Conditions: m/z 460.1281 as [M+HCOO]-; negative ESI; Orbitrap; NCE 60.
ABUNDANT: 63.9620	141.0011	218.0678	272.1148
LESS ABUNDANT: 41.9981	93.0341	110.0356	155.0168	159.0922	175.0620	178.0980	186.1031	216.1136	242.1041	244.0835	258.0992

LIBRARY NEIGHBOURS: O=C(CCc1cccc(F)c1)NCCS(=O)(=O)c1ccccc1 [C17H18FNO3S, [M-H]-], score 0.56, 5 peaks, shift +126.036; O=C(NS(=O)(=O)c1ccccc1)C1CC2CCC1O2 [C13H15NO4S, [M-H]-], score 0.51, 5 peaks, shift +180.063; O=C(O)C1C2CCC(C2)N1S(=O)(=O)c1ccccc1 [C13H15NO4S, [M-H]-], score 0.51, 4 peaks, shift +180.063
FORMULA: C19H21N5O4S
FRAGMENTS: 272.1148 C13H14N5O2-; 218.0678 C9H8N5O2-; 141.0011 C6H5O2S-
SMILES: CCC(CS(=O)(=O)c1ccccc1)NC(=O)c1cnn(-c2ccc(=O)[nH]n2)c1C
